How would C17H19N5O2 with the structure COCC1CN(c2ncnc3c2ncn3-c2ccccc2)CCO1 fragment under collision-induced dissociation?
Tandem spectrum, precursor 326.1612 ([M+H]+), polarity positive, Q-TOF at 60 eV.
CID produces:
strong (>30%): 116.050 141.045 168.056 195.068 197.083 211.099 224.094 238.110
